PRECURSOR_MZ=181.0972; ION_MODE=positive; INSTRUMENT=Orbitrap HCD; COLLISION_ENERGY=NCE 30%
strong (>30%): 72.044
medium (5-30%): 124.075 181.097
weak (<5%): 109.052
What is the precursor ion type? [M]+. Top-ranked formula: C9H13N2O2+. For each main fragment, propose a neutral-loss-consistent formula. 72.044 C3H6NO+. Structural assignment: CN(C)C(=O)Oc1ccc[n+](C)c1. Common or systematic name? pyridostigmine.
